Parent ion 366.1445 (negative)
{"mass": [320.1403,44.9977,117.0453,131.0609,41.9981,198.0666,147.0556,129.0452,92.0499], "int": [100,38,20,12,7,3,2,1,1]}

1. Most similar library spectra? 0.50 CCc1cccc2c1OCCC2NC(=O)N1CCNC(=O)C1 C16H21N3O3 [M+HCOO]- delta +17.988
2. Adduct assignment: [M+HCOO]-
3. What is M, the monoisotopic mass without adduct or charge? 321.1477
4. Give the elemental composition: C19H19N3O2
5. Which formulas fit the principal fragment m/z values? 320.1403 C19H18N3O2-, 131.0609 C8H7N2-, 117.0453 C7H5N2-
6. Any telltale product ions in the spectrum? 41.9981 = cyanate
7. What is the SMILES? O=C(Cn1cnc2ccccc21)NCC1Cc2ccccc2CO1
8. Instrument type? Orbitrap ID-X
9. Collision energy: merged NCE 15/20/60
